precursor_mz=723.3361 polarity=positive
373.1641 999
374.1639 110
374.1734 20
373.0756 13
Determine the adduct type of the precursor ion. [2M+Na]+
What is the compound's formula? C20H22N4O2
Label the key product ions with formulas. 373.1641 C20H22N4NaO2+
MS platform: Bruker timsTOF Pro 2
Which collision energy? 40 eV
Collision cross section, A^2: 272.8
